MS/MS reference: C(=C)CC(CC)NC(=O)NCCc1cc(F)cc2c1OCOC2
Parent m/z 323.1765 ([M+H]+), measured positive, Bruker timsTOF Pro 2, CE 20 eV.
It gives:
#Ion m/z  int
100.1130  6
151.0560  65
168.0826  100
194.0618  20
198.0929  3
233.1348  5
276.1399  5
293.1664  55
323.1778  3
